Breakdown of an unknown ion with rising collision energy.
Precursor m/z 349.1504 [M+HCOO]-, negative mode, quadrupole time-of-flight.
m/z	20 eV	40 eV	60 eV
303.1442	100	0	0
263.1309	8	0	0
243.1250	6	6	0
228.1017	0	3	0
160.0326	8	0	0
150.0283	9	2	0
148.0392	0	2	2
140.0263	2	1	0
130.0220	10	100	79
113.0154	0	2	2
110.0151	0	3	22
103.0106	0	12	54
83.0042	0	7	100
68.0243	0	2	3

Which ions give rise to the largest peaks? 303.1442 C13H18F3N4O-, 130.0220 C4H2F2N3-, 110.0151 C4HFN3-. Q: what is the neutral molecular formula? C13H19F3N4O. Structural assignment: CC1(C)C(C(=O)NCC(n2cncn2)C(F)(F)F)C1(C)C.
